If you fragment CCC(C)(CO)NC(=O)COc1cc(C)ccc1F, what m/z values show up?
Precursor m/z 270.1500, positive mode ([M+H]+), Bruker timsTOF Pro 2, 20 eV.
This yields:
mz_array = [111.061, 127.056, 139.056, 156.083, 184.077, 270.151]
intensity_array = [2, 4, 71, 5, 100, 4]
